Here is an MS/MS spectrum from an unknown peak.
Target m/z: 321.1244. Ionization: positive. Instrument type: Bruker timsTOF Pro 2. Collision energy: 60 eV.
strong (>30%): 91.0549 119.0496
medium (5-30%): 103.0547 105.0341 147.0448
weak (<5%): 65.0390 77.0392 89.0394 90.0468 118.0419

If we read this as [M+H]+, the neutral should be 321.1244 - 1.0073 = 320.1171 Da.
Only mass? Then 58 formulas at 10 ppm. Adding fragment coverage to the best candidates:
C16H17FN2O4 -0.3 ppm, 100%
C17H21O4P -1.9 ppm, 100%
C18H21ClO3 -2.5 ppm, 100%
C19H16N2O3 +3.2 ppm, 100%
Same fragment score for C19H16N2O3 and C17H21O4P; reported formula C19H16N2O3 (error +3.2 ppm, RDBE 13).
Fragment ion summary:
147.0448 C9H7O2+, loss of C10H10N2O
119.0496 C8H7O+, loss of C11H10N2O2
105.0341 C7H5O+, loss of C12H12N2O2; benzoyl
103.0547 C8H7+, loss of C11H10N2O3
91.0549 C7H7+, loss of C12H10N2O3; benzyl/tropylium
So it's O=C(NCc1ncc(-c2ccccc2)o1)c1ccc2c(c1)COC2, which fits C19H16N2O3.
